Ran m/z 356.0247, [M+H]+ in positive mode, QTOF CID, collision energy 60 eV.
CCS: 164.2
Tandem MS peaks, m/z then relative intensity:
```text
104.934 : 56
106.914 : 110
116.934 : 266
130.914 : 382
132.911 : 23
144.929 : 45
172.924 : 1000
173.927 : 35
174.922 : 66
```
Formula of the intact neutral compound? C13H14BrN3O4
Substructure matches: amide, morpholine, furan, aryl bromide
Structure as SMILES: C1C(C)OC(c2nnc(C)o2)CN1C(=O)c1ccoc1Br
